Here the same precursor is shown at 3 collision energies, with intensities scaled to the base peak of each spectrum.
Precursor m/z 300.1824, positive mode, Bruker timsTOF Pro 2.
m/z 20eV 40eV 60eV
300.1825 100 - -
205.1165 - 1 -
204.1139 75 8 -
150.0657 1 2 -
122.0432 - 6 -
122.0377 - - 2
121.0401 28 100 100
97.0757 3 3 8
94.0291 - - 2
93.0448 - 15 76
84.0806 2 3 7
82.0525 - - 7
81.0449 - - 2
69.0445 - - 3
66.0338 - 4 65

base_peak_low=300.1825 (C16H22N5O+); base_peak_high=121.0401 (C6H5N2O+)
{"adduct": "[M+H]+", "formula": "C16H21N5O", "smiles": "CCc1nccn1C1CCCN(C(=O)c2cncnc2C)C1"}
